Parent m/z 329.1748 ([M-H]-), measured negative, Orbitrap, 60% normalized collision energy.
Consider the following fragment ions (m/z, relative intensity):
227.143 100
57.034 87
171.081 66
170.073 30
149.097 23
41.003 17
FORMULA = C20H26O4
SMILES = CC(C)(O)c1ccc2c(c1)C(=O)CC1C(C)(C(=O)O)CCCC21C
NAME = 15-Hydroxy-7-oxodehydroabietic acid
